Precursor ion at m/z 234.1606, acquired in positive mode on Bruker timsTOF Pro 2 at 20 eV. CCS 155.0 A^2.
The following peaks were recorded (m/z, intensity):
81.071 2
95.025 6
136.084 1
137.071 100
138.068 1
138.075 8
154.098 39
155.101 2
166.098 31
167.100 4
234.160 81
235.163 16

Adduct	[M+H-H2O]+
Formula	C13H21N3O2
Smiles	CC(C)n1cnc(C(=O)NCC2CCCC2O)c1
